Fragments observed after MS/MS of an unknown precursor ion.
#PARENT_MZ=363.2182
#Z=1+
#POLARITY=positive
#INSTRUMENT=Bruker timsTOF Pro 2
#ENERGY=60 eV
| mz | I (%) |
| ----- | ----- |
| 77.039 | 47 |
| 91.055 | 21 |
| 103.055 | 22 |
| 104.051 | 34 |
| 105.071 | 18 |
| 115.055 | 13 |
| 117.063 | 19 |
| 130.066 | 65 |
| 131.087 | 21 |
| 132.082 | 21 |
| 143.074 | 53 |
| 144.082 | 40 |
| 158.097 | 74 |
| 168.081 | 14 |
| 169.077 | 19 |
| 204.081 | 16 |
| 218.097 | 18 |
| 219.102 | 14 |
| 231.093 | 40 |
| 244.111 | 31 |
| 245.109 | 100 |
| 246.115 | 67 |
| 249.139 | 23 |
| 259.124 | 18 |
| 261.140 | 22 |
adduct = [M+H]+
formula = C22H26N4O
smiles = CCNC(=O)N(C)Cc1cn(-c2ccccc2)nc1-c1ccc(C)c(C)c1
